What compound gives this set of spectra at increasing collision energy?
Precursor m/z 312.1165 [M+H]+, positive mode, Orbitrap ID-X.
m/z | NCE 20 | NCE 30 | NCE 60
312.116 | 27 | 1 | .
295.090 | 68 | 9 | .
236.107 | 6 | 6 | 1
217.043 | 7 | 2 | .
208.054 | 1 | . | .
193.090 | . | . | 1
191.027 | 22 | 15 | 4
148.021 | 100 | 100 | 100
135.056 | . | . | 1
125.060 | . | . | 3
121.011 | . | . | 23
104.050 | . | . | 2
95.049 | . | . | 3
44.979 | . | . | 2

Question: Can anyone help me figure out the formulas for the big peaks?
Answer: 295.090 C17H15N2OS+; 191.027 C9H7N2OS+; 148.021 C8H6NS+
Question: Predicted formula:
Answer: C17H17N3OS
Question: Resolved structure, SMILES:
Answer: COc1cccc(C2=NN(C(N)=S)C(c3ccccc3)C2)c1
